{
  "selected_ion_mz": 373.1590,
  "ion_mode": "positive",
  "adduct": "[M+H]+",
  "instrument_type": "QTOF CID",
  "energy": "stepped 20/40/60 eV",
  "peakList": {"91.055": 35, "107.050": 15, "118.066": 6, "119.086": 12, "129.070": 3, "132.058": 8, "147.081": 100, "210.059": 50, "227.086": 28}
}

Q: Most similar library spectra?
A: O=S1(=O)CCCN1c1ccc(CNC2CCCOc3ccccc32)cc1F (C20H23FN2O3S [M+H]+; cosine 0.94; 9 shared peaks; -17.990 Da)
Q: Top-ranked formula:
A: C20H24N2O3S
Q: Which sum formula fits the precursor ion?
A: C20H25N2O3S+
Q: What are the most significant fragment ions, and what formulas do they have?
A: 210.059 C10H12NO2S+, 147.081 C10H11O+, 132.058 C9H8O+, 119.086 C9H11+, 118.066 C8H8N+, 107.050 C7H7O+, 91.055 C7H7+
Q: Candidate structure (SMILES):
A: O=S1(=O)CCCN1c1cccc(CNC2CCCOc3ccccc32)c1
